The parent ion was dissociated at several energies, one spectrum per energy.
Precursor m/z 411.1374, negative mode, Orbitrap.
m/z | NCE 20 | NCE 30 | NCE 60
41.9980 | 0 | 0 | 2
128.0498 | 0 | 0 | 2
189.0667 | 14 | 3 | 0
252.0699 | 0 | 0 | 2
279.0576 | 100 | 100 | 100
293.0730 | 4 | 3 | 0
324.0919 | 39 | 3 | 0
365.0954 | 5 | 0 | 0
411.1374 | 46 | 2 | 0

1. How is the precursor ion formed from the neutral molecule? [M-H]-
2. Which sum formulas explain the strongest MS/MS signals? 324.0919 C18H13FN2O3-; 279.0576 C16H8FN2O2-
3. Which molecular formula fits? C22H21FN2O5
4. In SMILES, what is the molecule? CCOC(=O)COc1cc(-c2ccc(F)cc2)nc2ccc(NC(=O)COC)cc12
5. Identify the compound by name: ETHYL 2-{[2-(4-FLUOROPHENYL)-6-(2-METHOXYACETAMIDO)QUINOLIN-4-YL]OXY}ACETATE
